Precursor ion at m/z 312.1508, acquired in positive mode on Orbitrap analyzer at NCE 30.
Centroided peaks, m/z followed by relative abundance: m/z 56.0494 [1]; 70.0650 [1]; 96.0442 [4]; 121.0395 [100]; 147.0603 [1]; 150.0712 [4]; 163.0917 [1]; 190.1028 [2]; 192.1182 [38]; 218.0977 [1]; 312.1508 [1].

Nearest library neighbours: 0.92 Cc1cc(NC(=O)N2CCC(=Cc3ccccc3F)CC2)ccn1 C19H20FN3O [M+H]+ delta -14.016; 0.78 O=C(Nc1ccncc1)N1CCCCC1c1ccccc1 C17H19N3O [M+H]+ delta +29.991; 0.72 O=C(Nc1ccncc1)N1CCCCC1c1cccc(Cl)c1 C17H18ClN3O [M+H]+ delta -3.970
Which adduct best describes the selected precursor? [M+H]+
Monoisotopic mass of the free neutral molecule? 311.1434
Candidate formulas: C12H26ClN3O2S (+0.3 ppm), C18H18FN3O (+0.4 ppm), C10H20ClF2N7 (-0.5 ppm), C15H19F2N3O2 (-3.2 ppm), C21H17N3 (+4.1 ppm); 14 CHNOPSFCl formulas within 5 ppm
Neutral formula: C18H18FN3O
Can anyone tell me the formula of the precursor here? C18H19FN3O+
Inferred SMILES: O=C(Nc1ccncc1)N1CCC(=Cc2ccccc2F)CC1
